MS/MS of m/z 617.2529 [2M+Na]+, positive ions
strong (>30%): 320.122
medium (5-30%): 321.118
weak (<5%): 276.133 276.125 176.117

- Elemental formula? C13H19N3O5
- Peak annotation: 320.122 C13H19N3NaO5+
- 2D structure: Cc1nn(CC(=O)N2CCOC(C3CCCO3)C2)c(=O)o1
- Which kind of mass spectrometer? Bruker timsTOF Pro 2
- Which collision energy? 40 eV
- CCS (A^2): 223.8
